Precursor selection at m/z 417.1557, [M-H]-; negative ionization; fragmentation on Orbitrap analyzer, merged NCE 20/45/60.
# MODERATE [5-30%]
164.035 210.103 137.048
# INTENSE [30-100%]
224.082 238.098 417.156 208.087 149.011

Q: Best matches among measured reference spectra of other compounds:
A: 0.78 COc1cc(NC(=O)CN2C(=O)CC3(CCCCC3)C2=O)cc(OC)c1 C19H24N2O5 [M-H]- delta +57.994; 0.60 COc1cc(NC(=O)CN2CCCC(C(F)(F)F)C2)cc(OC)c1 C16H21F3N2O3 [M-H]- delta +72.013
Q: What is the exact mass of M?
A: 418.1641
Q: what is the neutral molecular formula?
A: C23H22N4O4
Q: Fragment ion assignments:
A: 238.098 C14H12N3O-, 224.082 C13H10N3O-, 164.035 C8H6NO3-
Q: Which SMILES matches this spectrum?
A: COc1ccc(OC)cc1NC(=O)Cn1c(=O)n(-c2ccc(C)cc2)c2ncccc21
Q: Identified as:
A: N-(2,5-DIMETHOXYPHENYL)-2-[3-(4-METHYLPHENYL)-2-OXO-1H,2H,3H-IMIDAZO[4,5-B]PYRIDIN-1-YL]ACETAMIDE
